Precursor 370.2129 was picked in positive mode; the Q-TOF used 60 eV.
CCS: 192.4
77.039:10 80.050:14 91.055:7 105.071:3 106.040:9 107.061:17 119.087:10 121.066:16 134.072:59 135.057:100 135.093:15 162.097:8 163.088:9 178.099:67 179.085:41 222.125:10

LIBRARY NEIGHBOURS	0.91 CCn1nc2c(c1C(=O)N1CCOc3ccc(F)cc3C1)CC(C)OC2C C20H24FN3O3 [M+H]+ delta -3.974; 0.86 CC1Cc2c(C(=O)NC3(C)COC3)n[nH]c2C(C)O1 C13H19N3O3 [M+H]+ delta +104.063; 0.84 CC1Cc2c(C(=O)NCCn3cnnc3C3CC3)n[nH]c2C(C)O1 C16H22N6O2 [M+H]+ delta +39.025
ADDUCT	[M+H]+
NEUTRAL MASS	369.2052
FORMULA	C21H27N3O3
FRAGMENTS	178.099 C9H12N3O+, 135.057 C7H7N2O+, 134.072 C7H8N3+
RDBE	10
SMILES	CCn1nc2c(c1C(=O)N1CCOc3ccc(C)cc3C1)CC(C)OC2C
